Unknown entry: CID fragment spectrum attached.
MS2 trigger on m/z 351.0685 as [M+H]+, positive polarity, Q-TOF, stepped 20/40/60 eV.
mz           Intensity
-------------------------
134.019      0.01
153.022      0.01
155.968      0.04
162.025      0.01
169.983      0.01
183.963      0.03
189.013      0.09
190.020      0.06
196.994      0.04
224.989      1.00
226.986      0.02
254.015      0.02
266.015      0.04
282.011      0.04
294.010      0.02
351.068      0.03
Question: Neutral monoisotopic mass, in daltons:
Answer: 350.0604
Question: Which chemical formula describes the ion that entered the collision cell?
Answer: C15H16ClN4O2S+
Question: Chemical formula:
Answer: C15H15ClN4O2S
Question: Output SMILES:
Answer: C(=O)(c1cn(C)nc1-c1ccc(Cl)s1)N1CC(=O)N(C2CC2)C1
